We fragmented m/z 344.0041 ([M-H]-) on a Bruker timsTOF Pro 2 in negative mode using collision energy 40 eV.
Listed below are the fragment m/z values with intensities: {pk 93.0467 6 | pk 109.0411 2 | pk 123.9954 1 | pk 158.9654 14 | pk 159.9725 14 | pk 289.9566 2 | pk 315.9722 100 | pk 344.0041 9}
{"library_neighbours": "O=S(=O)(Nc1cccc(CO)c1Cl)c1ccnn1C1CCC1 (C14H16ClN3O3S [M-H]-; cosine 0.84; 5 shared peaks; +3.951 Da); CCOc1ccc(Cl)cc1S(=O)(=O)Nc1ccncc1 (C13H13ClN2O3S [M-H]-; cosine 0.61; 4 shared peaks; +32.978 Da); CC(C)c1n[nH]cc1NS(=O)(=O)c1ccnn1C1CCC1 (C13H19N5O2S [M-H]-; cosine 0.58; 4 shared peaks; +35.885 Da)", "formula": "C13H13Cl2N3O2S", "groups": "aniline nitrogen; sulfonamide; benzene ring; pyrazole; aryl chloride", "smiles": "O=S(=O)(Nc1c(Cl)cccc1Cl)c1ccnn1C1CCC1", "name": "1-cyclobutyl-N-(2,6-dichlorophenyl)-1H-pyrazole-5-sulfonamide"}
